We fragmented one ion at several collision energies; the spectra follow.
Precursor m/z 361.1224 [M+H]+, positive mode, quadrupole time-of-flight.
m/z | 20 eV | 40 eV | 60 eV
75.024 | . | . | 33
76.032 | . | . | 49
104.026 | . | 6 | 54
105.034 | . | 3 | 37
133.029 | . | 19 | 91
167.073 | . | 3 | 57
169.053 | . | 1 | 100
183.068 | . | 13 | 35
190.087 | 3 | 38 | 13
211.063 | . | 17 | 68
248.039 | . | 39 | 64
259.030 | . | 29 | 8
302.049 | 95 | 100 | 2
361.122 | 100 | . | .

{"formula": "C18H20N2O4S", "smiles": "CCN(C)C(=O)c1cccc(C(=O)Nc2ccc(S(C)(=O)=O)cc2)c1", "name": "N1-ethyl-N3-(4-methanesulfonylphenyl)-N1-methylbenzene-1,3-dicarboxamide"}
